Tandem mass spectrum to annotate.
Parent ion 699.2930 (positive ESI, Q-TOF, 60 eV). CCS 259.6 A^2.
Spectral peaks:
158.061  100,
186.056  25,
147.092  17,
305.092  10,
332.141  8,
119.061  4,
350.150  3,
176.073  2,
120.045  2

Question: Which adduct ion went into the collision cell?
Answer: [2M+H]+
Question: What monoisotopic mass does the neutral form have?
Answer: 349.1426
Question: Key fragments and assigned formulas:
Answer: 332.141 C20H18N3O2+; 305.092 C18H13N2O3+; 186.056 C11H8NO2+; 158.061 C10H8NO+; 147.092 C9H11N2+; 119.061 C7H7N2+
Question: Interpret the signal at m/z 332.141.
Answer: C20H18N3O2+
Question: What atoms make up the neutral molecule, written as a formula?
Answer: C20H19N3O3
Question: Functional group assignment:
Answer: amide, methoxy, benzene ring, pyridine
Question: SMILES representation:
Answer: n1c(C(=O)Nc2cccc(C(=O)NCC)c2)ccc2cc(OC)ccc12
